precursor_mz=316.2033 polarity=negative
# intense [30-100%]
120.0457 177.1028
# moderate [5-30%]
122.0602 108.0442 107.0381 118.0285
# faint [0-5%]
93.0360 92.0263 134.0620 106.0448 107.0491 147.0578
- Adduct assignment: [M-H]-
- Formula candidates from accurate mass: C18H27N3O2 (+0.8 ppm), C13H28ClN7 (+3.5 ppm), C16H32NO3P (-4.4 ppm), C13H27F4N3O (+4.9 ppm), C15H31N3O2S (-9.8 ppm); 12 CHNOPSFCl formulas within 10 ppm
- Which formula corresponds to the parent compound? C18H27N3O2
- Which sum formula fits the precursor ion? C18H26N3O2-
- Which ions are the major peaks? 177.1028 C10H13N2O-; 122.0602 C7H8NO-; 120.0457 C7H6NO-
- What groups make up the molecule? phenol, aniline nitrogen, urea, benzene ring, piperazine
- What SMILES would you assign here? CC1(C)CCCC1NC(=O)N1CCN(c2cccc(O)c2)CC1
- Compound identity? N-(2,2-dimethylcyclopentyl)-4-(3-hydroxyphenyl)piperazine-1-carboxamide
- MS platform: Bruker timsTOF Pro 2
- Collision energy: 60 eV
- CCS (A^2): 194.9
